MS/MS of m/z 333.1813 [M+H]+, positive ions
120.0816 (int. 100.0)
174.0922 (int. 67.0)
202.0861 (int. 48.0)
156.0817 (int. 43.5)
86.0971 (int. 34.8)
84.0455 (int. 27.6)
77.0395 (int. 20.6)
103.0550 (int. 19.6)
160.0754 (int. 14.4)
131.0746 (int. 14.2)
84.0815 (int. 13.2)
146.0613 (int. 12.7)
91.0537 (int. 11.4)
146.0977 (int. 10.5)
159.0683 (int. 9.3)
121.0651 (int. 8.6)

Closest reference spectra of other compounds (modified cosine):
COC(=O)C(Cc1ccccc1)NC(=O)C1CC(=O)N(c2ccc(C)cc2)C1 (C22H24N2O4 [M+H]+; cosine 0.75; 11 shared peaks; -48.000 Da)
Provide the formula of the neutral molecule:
C18H24N2O4
What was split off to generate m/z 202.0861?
C6H13NO2
Notable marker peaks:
77.0395 = phenyl
What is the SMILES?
Cc1cc(C)c(C(=O)O)cc1NC(=O)C1CC(=O)N(CC(C)C)C1
MS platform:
Bruker timsTOF Pro 2
Collision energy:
60 eV
Collision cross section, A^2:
183.5
